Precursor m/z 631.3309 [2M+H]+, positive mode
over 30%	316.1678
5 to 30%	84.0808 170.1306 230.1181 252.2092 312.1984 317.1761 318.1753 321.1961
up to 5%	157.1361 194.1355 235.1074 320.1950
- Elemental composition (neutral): C14H25N3O3S
- Any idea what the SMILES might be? CC(CS(=O)(=O)N1CCCC(N2CCNC2=O)C1)C1CC1
- Which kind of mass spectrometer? Bruker timsTOF Pro 2
- Collision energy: 40 eV
- Collision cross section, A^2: 253.9
